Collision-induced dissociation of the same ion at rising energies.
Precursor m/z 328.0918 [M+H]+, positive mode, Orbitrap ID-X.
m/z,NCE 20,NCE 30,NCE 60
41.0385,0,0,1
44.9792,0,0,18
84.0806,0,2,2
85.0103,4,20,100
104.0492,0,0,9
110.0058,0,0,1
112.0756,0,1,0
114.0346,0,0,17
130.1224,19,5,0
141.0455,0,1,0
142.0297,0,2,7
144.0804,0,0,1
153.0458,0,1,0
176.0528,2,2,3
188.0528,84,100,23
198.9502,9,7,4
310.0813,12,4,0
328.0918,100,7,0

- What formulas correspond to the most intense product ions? 310.0813 C17H13FN3S+, 188.0528 C11H10NS+
- Which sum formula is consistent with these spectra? C17H14FN3OS
- Molecular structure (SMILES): O=C(NCCc1csc(-c2ccccc2)n1)c1ccc(F)cn1
